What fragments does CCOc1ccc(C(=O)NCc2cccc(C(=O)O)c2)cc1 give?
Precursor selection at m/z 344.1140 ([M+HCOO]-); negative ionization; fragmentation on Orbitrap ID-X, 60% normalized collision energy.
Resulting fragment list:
41.9981   42
93.0340   100
135.0321   6
164.0710   35
210.0919   4
226.0867   20
